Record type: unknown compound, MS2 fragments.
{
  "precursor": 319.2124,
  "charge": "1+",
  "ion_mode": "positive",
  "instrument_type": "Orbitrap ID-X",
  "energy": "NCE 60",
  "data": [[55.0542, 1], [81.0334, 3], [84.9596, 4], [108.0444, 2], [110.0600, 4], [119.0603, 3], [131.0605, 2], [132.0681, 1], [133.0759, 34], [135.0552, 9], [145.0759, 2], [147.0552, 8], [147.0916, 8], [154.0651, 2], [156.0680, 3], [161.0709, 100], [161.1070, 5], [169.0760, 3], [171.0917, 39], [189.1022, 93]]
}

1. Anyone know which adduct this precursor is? [M+H]+
2. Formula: C17H26N4O2
3. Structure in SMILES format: O=C(c1cccnc1N1CCCCC1)N1CCN(CCO)CC1
